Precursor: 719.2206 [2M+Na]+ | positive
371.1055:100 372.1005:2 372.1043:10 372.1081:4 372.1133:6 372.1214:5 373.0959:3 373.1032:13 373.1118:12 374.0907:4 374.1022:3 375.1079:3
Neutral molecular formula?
C17H18ClFN4O
Which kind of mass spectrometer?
Bruker timsTOF Pro 2
Which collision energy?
60 eV
CCS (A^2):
252.1
